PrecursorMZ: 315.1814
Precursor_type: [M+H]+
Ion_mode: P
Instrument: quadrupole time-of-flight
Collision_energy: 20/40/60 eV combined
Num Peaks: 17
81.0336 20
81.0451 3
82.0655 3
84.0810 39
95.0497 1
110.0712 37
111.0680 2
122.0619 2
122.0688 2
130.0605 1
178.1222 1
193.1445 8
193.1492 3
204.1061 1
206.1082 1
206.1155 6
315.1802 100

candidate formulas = C17H22N4O2 (-0.5 ppm), C8H24FN8O2P (-0.8 ppm), C17H30OS2 (+1.0 ppm), C14H26ClF3N2 (+1.5 ppm); 29 CHNOPSFCl formulas within 10 ppm
formula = C17H22N4O2
precursor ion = C17H23N4O2+
diagnostic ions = 84.0810 = tetrahydropyridinium (piperidine type)
smiles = O=C(CCc1ccco1)N1CCC(N(C)c2cccnn2)CC1
